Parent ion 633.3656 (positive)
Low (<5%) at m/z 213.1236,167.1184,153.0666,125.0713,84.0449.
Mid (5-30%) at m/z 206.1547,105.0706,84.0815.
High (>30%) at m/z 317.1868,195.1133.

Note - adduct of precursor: [2M+H]+
Formula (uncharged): C18H24N2O3
Annotate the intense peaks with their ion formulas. 317.1868 C18H25N2O3+, 213.1236 C10H17N2O3+, 206.1547 C13H20NO+, 195.1133 C10H15N2O2+, 105.0706 C8H9+, 84.0815 C5H10N+
Top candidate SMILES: C1CC(OCCc2ccccc2)CCN1C(=O)C1CCC(=O)N1
MS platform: Bruker timsTOF Pro 2
Which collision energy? 40 eV
CCS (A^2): 246.4
